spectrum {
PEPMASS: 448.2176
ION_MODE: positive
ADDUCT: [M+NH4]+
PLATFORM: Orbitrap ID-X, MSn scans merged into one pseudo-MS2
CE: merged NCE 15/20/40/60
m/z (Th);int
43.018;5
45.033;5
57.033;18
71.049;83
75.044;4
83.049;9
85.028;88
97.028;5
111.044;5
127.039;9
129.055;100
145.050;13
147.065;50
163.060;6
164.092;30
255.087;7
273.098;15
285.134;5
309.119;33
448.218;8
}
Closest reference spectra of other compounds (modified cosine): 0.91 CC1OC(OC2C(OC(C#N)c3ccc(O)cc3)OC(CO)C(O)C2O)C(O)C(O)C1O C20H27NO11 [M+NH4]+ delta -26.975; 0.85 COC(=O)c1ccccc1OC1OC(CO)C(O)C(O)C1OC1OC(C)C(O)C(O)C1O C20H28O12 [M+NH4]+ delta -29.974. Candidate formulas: C18H32F2O7S (+0.2 ppm), C20H30O10 (-0.3 ppm), C21H32ClFN2O2S (-4.5 ppm); 75 CHNOPSFCl formulas within 5 ppm. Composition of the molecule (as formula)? C20H30O10. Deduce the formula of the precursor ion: C20H34NO10+. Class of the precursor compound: Organooxygen compounds / Carbohydrates and carbohydrate conjugates. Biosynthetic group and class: Shikimates and Phenylpropanoids > Phenylethanoids (C6-C2) > Phenylethanoids. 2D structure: CC1OC(OCC2OC(OCCc3ccccc3)C(O)C(O)C2O)C(O)C(O)C1O. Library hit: 2-Phenylethyl D-rutinoside. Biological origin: Atractylodes lancea, Atractylodes japonica.
